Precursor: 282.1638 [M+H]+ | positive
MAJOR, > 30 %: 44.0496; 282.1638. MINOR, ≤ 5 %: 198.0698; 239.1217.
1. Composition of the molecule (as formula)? C14H23N3OS
2. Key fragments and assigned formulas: 44.0496 C2H6N+
3. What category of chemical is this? Organic oxygen compounds > Organooxygen compounds > Ethers
4. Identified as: Xanomeline
5. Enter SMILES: n1snc(OCCCCCC)c1C1=CCCN(C)C1
6. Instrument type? Orbitrap ID-X
7. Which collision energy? NCE 20%
